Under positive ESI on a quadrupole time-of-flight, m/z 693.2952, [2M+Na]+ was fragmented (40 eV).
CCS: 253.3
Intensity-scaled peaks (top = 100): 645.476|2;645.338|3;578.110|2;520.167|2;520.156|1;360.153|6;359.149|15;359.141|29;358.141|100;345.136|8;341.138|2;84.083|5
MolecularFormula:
C21H21NO3
What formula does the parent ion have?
C42H42N2NaO6+
Which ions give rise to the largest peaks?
358.141 C21H21NNaO3+
DBE:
12
Connectivity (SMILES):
O=C(O)Cc1cccc(C(=O)N(C2CC2)C2CCc3ccccc32)c1
